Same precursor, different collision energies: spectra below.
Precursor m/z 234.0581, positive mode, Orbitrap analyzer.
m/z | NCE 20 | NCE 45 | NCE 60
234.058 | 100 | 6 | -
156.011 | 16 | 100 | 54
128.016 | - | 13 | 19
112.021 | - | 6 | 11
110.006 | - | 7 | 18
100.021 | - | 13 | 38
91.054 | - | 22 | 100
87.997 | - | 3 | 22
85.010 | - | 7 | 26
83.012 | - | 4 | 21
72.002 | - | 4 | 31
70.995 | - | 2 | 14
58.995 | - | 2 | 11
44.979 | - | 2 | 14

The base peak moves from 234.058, C12H12NO2S+, at the lowest energy to 91.054, C7H7+, at the highest.
The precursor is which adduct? [M+H]+
Deduce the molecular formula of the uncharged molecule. C12H11NO2S
Elucidated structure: Cc1nc(Cc2ccccc2)sc1C(=O)O
